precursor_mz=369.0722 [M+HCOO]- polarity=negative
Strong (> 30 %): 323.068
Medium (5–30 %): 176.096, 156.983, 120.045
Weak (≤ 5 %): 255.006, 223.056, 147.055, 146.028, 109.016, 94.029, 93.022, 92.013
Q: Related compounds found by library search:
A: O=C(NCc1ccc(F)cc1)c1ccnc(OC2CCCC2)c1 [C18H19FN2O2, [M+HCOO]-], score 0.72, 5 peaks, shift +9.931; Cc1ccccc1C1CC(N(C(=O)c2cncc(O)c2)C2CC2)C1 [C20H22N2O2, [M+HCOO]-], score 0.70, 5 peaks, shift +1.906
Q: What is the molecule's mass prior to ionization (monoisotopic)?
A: 324.0755
Q: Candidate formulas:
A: C13H16F3O4P (+0.5 ppm), C12H15F3N2O3S (-4.8 ppm), C15H17O6P (-7.0 ppm); 86 CHNOPSFCl formulas within 10 ppm
Q: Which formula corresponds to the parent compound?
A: C12H15F3N2O3S
Q: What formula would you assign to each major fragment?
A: 323.068 C12H14F3N2O3S-, 255.006 C7H6F3N2O3S-, 94.029 C5H4NO-
Q: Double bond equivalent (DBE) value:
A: 5
Q: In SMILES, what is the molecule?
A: c1nc(OCC(F)(F)F)ccc1S(=O)(=O)NC1CCCC1
Q: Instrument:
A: Bruker timsTOF Pro 2
Q: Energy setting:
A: 40 eV
